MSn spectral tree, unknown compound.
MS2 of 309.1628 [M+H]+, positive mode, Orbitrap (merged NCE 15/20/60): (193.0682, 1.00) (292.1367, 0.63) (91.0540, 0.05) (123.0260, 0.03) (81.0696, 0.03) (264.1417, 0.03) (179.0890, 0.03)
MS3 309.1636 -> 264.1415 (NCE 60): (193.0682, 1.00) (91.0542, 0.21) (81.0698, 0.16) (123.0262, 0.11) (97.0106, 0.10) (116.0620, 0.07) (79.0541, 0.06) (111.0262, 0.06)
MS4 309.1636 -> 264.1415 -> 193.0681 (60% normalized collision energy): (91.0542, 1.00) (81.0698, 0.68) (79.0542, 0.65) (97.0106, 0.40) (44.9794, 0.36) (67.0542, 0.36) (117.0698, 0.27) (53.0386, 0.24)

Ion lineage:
C16H25N2O2S+ -(CH3NO)-> C15H22NOS+ -(C4H9N)-> C11H13OS+
Formula	C16H24N2O2S
Smiles	CC(C)N(CC(N)=O)C(=O)c1csc(C2CCCCC2)c1
